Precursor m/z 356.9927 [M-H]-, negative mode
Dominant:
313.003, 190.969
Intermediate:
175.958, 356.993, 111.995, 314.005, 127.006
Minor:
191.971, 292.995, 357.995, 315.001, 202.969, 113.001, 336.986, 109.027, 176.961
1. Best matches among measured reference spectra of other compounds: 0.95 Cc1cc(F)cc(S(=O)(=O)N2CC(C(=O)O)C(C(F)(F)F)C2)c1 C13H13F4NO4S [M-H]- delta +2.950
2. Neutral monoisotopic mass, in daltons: 358.0002
3. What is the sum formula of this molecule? C11H10ClF3N2O4S
4. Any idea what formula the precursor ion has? C11H9ClF3N2O4S-
5. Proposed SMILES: FC(F)(F)C1CN(S(=O)(=O)c2cncc(Cl)c2)CC1C(=O)O
6. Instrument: Bruker timsTOF Pro 2
7. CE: 20/40/60 eV combined
8. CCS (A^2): 172.8
